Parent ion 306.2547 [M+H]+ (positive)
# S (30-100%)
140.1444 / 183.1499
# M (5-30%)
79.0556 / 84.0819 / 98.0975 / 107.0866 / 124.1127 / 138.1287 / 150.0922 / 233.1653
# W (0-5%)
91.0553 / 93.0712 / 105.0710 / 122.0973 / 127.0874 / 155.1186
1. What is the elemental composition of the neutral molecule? C18H31N3O
2. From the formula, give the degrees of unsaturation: 5
3. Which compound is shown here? N-(1-butylpiperidin-4-yl)-2,3,3a,4,7,7a-hexahydro-1H-isoindole-2-carboxamide
4. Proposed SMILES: CCCCN1CCC(NC(=O)N2CC3CC=CCC3C2)CC1
5. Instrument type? Bruker timsTOF Pro 2
6. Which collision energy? 40 eV
7. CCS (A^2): 181.5
